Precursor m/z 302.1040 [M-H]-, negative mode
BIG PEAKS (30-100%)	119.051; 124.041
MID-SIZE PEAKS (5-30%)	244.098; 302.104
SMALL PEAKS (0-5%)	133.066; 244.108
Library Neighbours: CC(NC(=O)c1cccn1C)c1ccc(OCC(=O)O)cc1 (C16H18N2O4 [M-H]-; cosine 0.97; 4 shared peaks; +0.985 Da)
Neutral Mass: 303.1107
Formula: C16H17NO5
Precursor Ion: C16H16NO5-
Fragments: 244.098 C14H14NO3-; 124.041 C6H6NO2-; 119.051 C8H7O-
Smiles: Cc1cc(C(=O)NC(C)c2ccc(OCC(=O)O)cc2)co1
Name: 2-(4-{1-[(5-methylfuran-3-yl)formamido]ethyl}phenoxy)acetic acid
Instrument: Bruker timsTOF Pro 2
Collision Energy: 20 eV
Ccs: 185.3
